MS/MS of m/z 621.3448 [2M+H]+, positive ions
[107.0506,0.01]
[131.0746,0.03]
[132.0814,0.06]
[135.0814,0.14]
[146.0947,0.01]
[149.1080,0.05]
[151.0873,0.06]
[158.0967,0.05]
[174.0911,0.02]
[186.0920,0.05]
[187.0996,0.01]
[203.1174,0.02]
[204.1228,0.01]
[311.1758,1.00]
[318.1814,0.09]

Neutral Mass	310.1681
Formula	C19H22N2O2
Smiles	Cc1cccc(OC(C)C(=O)Nc2cccc3c2CCNC3)c1
Instrument	Bruker timsTOF Pro 2
Collision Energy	stepped 20/40/60 eV
Ccs	263.4
